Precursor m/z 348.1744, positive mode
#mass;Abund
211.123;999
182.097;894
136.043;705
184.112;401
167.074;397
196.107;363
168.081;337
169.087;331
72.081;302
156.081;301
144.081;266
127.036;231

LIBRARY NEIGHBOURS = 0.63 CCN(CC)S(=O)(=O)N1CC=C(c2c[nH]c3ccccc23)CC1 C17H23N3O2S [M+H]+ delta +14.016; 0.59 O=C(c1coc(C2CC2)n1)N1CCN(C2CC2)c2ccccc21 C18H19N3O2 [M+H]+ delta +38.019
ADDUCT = [M+H]+
CANDIDATE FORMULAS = C18H25N3O2S (+1.1 ppm), C15H29ClF3NS (+2.9 ppm), C12H27F2N3O4S (-5.5 ppm), C10H21F4N7O2 (-6.2 ppm), C15H21N7O3 (-10.0 ppm); 51 CHNOPSFCl formulas within 10 ppm
FORMULA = C18H25N3O2S
PRECURSOR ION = C18H26N3O2S+
SMILES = CCN(CC)S(=O)(=O)N1CC=C(c2c(C)[nH]c3ccccc23)CC1
NAME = N,N-diethyl-4-(2-methyl-1H-indol-3-yl)-1,2,3,6-tetrahydropyridine-1-sulfonamide
INSTRUMENT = Bruker timsTOF Pro 2
COLLISION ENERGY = 40 eV
CCS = 181.8
